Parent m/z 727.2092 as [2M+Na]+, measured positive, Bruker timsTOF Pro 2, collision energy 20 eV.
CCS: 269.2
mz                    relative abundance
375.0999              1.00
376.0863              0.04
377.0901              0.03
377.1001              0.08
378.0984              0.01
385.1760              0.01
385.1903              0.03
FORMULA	C16H20N2O5S
